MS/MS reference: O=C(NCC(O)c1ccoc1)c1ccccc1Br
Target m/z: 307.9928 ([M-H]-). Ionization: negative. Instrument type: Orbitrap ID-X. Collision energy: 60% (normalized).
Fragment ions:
big peaks (> 30 %):
78.918 [Br-]
mid-size peaks (5–30 %):
41.998 [CNO-]	131.037 [C8H5NO-]	159.032	187.026
small peaks (≤ 5 %):
96.045 [C5H6NO-]
